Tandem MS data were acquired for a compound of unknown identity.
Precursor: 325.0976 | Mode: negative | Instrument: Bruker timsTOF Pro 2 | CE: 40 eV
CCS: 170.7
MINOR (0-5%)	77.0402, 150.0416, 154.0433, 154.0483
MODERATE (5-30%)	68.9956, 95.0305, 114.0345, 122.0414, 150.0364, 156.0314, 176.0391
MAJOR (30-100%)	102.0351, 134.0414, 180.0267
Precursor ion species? [M-H]-
Proposed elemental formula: C16H14F4N2O
Give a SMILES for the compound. O=C(NCc1ccc(F)cc1)NC(c1ccccc1)C(F)(F)F
